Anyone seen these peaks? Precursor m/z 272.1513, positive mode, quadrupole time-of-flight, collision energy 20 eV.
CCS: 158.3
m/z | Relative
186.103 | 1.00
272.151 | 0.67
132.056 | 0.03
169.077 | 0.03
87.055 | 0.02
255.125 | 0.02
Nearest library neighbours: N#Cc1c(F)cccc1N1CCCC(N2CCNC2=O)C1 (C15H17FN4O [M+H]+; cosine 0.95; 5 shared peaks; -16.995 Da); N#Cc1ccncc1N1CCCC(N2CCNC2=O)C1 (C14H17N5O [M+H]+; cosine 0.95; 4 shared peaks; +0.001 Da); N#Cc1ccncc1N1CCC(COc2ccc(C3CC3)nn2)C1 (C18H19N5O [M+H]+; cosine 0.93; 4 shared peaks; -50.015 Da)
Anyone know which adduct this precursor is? [M+H]+
Monoisotopic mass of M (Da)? 271.1433
Possible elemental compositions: C11H18FN5O2 (-1.6 ppm), C14H17N5O (+2.6 ppm), C13H22ClN3O (-4.1 ppm); 14 CHNOPSFCl formulas within 10 ppm
Candidate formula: C14H17N5O
Write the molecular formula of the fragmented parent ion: C14H18N5O+
Annotate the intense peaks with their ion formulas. 186.103 C11H12N3+
SMILES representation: N#Cc1ncccc1N1CCCC(N2CCNC2=O)C1
